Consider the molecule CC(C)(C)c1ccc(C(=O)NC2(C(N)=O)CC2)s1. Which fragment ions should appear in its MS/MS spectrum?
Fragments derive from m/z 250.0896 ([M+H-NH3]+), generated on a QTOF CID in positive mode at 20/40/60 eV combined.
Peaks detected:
(77.039 4); (79.055 4); (91.055 21); (97.012 3); (105.071 16); (106.078 7); (109.011 3); (110.990 4) <C5H3OS+>; (111.027 4); (123.027 5) <C7H7S+>; (124.035 14) <C7H8S+>; (139.058 11) <C8H11S+>; (152.030 14) <C8H8OS+>; (167.053 100) <C9H11OS+>; (222.095 80) <C12H16NOS+>; (250.091 20) <C13H16NO2S+>
CCS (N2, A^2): 166.1
